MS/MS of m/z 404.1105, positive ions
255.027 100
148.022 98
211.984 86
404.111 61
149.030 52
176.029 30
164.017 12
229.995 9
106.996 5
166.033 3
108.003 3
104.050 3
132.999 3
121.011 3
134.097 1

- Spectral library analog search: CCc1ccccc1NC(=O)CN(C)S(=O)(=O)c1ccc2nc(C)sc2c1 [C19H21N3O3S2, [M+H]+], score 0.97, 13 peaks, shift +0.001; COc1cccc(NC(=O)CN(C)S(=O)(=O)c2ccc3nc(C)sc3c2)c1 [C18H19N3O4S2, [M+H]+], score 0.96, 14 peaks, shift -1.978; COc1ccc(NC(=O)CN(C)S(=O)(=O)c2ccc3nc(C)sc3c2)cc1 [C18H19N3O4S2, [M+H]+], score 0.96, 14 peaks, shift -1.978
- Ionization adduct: [M+H]+
- Formula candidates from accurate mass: C15H18FN3O9 (+1.3 ppm), C19H21N3O3S2 (+2.0 ppm), C16H23ClFN5S2 (-8.7 ppm); 172 CHNOPSFCl formulas within 10 ppm
- Formula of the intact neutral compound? C19H21N3O3S2
- Assigned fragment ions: 211.984 C8H6NO2S2+; 149.030 C8H7NS+; 148.022 C8H6NS+
- Structure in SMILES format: Cc1ccc(C)c(NC(=O)CN(C)S(=O)(=O)c2ccc3nc(C)sc3c2)c1
- Title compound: N-(2,5-dimethylphenyl)-2-(N-methyl-2-methyl-1,3-benzothiazole-6-sulfonamido)acetamide
- Instrument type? Bruker timsTOF Pro 2
- CE: stepped 20/40/60 eV
- CCS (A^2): 200.0
